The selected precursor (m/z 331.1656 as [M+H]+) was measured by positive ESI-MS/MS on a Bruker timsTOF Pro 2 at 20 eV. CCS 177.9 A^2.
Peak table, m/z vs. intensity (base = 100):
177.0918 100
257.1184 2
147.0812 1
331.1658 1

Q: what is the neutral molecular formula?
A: C18H22N2O4
Q: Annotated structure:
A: COc1cc2c(cc1CN(CC(N)=O)Cc1ccco1)OC(C)C2
Q: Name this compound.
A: 2-{[(furan-2-yl)methyl][(5-methoxy-2-methyl-2,3-dihydro-1-benzofuran-6-yl)methyl]amino}acetamide
